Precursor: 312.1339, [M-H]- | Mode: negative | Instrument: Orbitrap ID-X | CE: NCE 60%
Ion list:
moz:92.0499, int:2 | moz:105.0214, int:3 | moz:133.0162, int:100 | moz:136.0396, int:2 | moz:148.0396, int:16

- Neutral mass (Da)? 313.1426
- Based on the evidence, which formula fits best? C17H19N3O3
- What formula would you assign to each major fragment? 148.0396 C8H6NO2-; 105.0214 C6H3NO-
- What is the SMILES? CCOc1ccc(C=NNC(=O)c2ccc(C)nc2)cc1OC
